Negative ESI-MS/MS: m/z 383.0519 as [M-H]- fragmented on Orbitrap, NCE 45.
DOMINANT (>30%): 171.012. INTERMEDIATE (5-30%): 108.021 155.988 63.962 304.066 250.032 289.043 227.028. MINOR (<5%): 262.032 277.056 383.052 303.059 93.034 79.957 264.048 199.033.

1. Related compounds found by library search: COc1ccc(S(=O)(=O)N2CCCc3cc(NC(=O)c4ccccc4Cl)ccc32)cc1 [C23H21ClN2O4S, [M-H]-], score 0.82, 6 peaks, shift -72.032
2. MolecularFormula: C19H16N2O3S2
3. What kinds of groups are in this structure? methoxy, aniline nitrogen, nitrile, sulfonamide, benzene ring, thiophene
4. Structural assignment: COc1ccc(S(=O)(=O)Nc2cc(-c3csc(C#N)c3)ccc2C)cc1
